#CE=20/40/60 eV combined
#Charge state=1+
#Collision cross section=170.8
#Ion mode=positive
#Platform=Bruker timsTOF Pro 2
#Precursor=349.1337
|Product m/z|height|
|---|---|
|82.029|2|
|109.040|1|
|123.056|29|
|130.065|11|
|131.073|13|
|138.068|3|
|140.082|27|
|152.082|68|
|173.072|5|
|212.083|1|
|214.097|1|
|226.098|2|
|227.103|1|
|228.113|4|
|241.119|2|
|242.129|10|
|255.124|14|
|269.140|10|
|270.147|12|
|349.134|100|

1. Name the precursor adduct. [M+H]+
2. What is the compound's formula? C16H20N4O3S
3. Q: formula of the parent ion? C16H21N4O3S+
4. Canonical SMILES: COc1nc(C)cc(N2CCN(S(C)(=O)=O)c3ccccc3C2)n1
